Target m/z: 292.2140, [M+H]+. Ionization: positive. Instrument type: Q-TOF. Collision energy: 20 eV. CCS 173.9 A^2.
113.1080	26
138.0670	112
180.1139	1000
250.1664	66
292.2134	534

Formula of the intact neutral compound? C15H25N5O. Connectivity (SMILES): Cc1nn(C(C)C)c(C)c1NC(=O)N(CCC#N)C(C)C.
